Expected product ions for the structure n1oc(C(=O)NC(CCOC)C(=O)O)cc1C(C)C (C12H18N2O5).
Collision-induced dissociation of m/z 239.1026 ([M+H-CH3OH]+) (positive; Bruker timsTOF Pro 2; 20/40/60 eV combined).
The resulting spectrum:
(68.0135, 6%) C3H2NO+, (82.0291, 5%) C4H4NO+, (96.0082, 6%) C4H2NO2+, (110.0607, 6%) C6H8NO+
(121.0401, 6%) C6H5N2O+, (123.0557, 7%) C6H7N2O+, (138.0556, 17%) C7H8NO2+, (151.0506, 95%) C7H7N2O2+
(163.0872, 5%) C9H11N2O+, (193.0979, 41%) C10H13N2O2+, (197.0562, 72%) C8H9N2O4+, (239.1038, 100%) C11H15N2O4+
